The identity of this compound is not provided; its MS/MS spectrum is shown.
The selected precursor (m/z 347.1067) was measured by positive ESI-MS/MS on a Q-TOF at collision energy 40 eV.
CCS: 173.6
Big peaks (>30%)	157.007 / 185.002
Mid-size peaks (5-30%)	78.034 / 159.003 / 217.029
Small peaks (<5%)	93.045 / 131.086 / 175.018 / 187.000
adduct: [M+H]+
formula: C17H18N2O4S
groups: ester, methoxy, sulfonamide, benzene ring, pyridine
smiles: COC(=O)c1ccc(S(=O)(=O)NC2(c3ccccc3)CCC2)cn1
name: methyl 5-[(1-phenylcyclobutyl)sulfamoyl]pyridine-2-carboxylate
